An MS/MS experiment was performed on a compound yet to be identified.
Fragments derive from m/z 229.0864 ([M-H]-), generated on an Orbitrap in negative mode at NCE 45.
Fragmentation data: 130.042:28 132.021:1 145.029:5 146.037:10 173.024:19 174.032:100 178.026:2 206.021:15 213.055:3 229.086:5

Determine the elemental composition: C14H14O3. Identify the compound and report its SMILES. CC(C)=CCc1cc2ccc(=O)oc2cc1O. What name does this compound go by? Demethylsuberosin. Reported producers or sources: Angelica gigas, Brosimum rubescens, Citrus sulcata, Citrus medica and 5 more.
